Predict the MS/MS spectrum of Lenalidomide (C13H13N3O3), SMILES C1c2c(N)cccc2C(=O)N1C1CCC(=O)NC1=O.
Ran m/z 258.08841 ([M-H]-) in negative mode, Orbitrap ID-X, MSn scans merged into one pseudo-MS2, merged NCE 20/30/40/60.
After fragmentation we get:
```
{213.06612, 999} [C12H9N2O2-]
{258.08724, 400} [C13H12N3O3-]
{187.05056, 158} [C10H7N2O2-]
{212.05840, 121} [C12H8N2O2-]
{215.08183, 88} [C12H11N2O2-]
{241.06091, 61} [C13H9N2O3-]
{41.99818, 59} [CNO-]
{185.07143, 57} [C11H9N2O-]
{167.06099, 55} [C11H7N2-]
{70.02945, 52} [C3H4NO-]
{159.05591, 46} [C9H7N2O-]
{117.04556, 45} [C7H5N2-]
```
